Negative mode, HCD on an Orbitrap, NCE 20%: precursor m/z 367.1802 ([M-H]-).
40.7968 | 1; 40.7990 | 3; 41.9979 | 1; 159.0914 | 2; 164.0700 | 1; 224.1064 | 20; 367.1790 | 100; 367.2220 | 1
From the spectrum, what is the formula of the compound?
C25H24N2O
From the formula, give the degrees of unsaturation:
15
Any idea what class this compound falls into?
Benzenoids > Benzene and substituted derivatives > Diphenylmethanes
Please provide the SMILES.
O=C(CC(c1ccccc1)c1ccccc1)NCCc1c[nH]c2ccccc12
